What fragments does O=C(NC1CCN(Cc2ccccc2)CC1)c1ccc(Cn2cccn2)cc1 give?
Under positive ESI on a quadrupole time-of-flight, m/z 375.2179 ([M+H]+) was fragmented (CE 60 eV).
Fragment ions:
65.039 3 C5H5+
77.039 4 C6H5+
79.029 4 C4H3N2+
82.065 3 C5H8N+
89.039 3 C7H5+
91.055 100 C7H7+
105.034 10 C7H5O+
130.066 3 C9H8N+
156.069 3 C10H8N2+
157.077 12 C10H9N2+
185.071 4 C11H9N2O+
Ion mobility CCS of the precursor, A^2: 200.9
